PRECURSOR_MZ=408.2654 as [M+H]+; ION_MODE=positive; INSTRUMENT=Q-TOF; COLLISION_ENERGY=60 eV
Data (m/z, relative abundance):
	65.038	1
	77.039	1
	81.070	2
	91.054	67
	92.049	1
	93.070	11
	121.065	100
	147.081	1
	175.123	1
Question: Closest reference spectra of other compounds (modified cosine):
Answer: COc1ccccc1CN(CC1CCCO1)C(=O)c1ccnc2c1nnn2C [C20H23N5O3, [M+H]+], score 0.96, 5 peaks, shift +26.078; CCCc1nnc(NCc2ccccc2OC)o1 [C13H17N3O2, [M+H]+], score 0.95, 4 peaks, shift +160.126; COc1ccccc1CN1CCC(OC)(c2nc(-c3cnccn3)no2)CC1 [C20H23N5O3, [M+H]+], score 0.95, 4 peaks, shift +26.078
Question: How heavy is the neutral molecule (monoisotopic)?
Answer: 407.2573
Question: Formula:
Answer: C25H33N3O2
Question: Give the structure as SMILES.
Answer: COc1ccccc1C1(C(=O)NC2CCN(Cc3ccncc3)CC2)CCCCC1
